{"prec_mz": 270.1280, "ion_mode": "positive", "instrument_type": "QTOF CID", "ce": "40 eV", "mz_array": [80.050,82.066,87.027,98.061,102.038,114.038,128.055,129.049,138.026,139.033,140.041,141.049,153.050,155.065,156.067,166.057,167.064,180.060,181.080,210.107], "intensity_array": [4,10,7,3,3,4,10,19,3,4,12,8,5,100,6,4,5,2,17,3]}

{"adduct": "[M+H]+", "neutral_mass": "269.1198", "precursor_ion": "C12H20N3O2S+", "formula": "C12H19N3O2S", "rdbe": "5", "smiles": "N1(c2ncc(CC)s2)CCN(CCC(=O)O)CC1"}
